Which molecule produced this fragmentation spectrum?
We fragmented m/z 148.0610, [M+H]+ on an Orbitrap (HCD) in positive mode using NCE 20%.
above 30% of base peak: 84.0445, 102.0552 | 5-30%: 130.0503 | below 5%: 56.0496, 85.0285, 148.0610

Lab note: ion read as [M+H]+, so M = 148.0610 - 1.0073 = 147.0537 Da.
Of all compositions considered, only C5H9NO4 agrees within 5 ppm (error +3.8 ppm, RDBE 2).
Assigned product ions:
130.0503 C5H8NO3+, loss of water (H2O)
102.0552 C4H8NO2+, loss of formic acid (or H2O + CO) (CH2O2)
84.0445 C4H6NO+, loss of CH4O3
Confirmed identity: L-glutamic acid, C5H9NO4, NC(CCC(=O)O)C(=O)O
Natural-product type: Amino acids and Peptides; Small peptides
